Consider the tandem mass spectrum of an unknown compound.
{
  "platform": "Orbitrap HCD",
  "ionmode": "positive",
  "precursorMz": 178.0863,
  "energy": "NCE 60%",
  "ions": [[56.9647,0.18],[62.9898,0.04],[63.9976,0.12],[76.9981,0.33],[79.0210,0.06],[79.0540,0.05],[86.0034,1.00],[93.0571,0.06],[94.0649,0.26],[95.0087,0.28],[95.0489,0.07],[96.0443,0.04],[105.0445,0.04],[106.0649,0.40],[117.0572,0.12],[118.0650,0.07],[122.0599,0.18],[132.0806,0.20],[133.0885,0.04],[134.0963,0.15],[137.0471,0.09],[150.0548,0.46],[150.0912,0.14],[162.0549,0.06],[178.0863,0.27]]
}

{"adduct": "[M+H]+", "formula": "C10H11NO2", "smiles": "O=C(O)c1ccnc2c1CCCC2"}
